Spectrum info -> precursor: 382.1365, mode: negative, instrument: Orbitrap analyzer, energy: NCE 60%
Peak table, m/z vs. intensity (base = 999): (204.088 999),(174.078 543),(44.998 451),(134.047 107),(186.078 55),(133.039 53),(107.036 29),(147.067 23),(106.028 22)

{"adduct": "[M+HCOO]-", "neutral_mass": "337.1386", "formula": "C14H19N5O5", "fragments": "186.078 C9H8N5-, 174.078 C8H8N5-, 134.047 C5H4N5-", "groups": "alcohol, imidazole, pyrimidine", "smiles": "OCC1OC(n2cnc3c(NC4CCOC4)ncnc32)C(O)C1O", "name": "Tecadenoson"}
